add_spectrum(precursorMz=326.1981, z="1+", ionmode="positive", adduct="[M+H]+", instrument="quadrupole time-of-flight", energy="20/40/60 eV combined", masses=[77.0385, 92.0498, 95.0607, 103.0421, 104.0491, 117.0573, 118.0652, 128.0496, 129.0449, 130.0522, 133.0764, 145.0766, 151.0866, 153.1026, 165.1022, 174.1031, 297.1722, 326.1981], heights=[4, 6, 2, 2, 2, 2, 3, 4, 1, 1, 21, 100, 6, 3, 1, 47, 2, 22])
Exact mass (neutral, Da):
325.1903
Identify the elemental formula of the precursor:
C18H24N5O+
Which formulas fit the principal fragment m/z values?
174.1031 C10H12N3+, 151.0866 C8H11N2O+, 145.0766 C9H9N2+, 133.0764 C8H9N2+, 92.0498 C6H6N+
Can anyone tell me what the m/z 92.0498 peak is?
C6H6N+
Anyone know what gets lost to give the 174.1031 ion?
C8H12N2O
Notable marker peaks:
77.0385 = phenyl
Empirical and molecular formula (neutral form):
C18H23N5O
How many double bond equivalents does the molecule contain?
10
Substructures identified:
secondary amine; benzene ring; imidazole; pyrazole
Propose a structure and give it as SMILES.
Cn1nccc1C1OCCC1CNCc1nc2ccccc2n1C
Annotated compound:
[(1-methyl-1H-1,3-benzodiazol-2-yl)methyl]({[(2R,3S)-2-(1-methyl-1H-pyrazol-5-yl)oxolan-3-yl]methyl})amine
